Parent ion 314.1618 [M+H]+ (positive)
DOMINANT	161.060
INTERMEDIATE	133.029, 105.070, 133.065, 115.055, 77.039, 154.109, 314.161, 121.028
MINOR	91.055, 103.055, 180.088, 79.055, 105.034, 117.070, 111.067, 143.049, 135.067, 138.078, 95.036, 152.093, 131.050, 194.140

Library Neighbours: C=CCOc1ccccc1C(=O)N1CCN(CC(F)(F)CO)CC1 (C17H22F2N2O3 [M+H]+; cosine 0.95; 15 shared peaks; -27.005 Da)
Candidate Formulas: C16H19N5O2 (+2.1 ppm), C13H23ClF3N3 (+4.0 ppm), C15H23NO6 (+6.3 ppm), C11H25FN3O4P (-6.9 ppm), C13H25F2NO3S (+7.0 ppm); 28 CHNOPSFCl formulas within 10 ppm
Formula: C16H19N5O2
Fragments: 161.060 C10H9O2+; 133.029 C8H5O2+; 105.070 C8H9+
Groups: amide; benzene ring; piperazine
Smiles: C=CCOc1ccccc1C(=O)N1CCN(c2nc[nH]n2)CC1
Instrument: Bruker timsTOF Pro 2
Collision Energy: stepped 20/40/60 eV
Ccs: 174.1
